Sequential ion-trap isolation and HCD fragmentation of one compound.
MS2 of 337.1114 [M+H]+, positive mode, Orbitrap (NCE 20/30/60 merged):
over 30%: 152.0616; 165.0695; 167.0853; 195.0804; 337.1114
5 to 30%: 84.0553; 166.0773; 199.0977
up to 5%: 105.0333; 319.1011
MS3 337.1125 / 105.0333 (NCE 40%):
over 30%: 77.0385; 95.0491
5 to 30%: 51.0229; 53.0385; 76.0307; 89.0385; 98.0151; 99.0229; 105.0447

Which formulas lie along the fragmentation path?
C18H17N4OS+, minus C11H12N4S gives C7H5O+
Anyone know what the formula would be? C18H16N4OS. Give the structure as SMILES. c1ccccc1C(=O)C(Sc1nc(N)cc(N)n1)c1ccccc1.
